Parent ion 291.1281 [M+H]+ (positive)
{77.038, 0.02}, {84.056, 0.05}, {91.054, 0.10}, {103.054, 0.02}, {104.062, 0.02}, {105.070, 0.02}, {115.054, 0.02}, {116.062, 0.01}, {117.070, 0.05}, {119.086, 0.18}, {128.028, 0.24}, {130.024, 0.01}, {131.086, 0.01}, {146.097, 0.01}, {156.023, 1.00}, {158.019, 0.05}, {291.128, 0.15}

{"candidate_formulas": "C10H21ClF2N2O3 (-0.2 ppm), C14H18N4OS (+2.4 ppm), C11H16F6N2 (-3.3 ppm), C12H20FN2O3P (+4.4 ppm); 28 CHNOPSFCl formulas within 10 ppm", "formula": "C14H18N4OS", "diagnostic_ions": "91.054 = benzyl/tropylium", "smiles": "Cc1ccccc1CCNC(=O)CSc1nncn1C", "instrument": "Bruker timsTOF Pro 2", "collision_energy": "stepped 20/40/60 eV", "ccs": "165.6"}
